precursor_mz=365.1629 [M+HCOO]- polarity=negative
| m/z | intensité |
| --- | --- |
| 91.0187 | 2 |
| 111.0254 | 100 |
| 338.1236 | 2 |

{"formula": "C16H21FN4O2", "groups": "urea; benzene ring; pyrazole; aryl fluoride", "smiles": "CC(COc1ccccc1F)NC(=O)NC(C)c1cnn(C)c1", "instrument": "Bruker timsTOF Pro 2", "collision_energy": "20/40/60 eV combined", "ccs": "191.6"}
